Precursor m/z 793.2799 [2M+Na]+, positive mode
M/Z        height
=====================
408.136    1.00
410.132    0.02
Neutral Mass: 385.1460
Formula: C20H23N3O3S
Instrument: Bruker timsTOF Pro 2
Collision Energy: stepped 20/40/60 eV
Ccs: 261.8
